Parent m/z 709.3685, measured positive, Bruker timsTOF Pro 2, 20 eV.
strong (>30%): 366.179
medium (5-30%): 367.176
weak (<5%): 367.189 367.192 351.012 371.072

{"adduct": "[2M+Na]+", "formula": "C19H25N3O3", "rdbe": "9"}
